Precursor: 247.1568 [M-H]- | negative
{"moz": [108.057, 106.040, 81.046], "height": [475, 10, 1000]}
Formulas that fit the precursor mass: C13H20N4O (+1.5 ppm), C13H28S2 (+3.4 ppm), C11H25N2O2P (-5.2 ppm), C12H24O5 (+6.9 ppm); 6 CHNOPSFCl formulas within 10 ppm. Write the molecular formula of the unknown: C13H20N4O. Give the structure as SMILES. c1(NC(=O)NC(C)(C)C2CCC2)cnc(C)nc1. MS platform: Bruker timsTOF Pro 2. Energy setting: 60 eV. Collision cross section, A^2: 165.4.
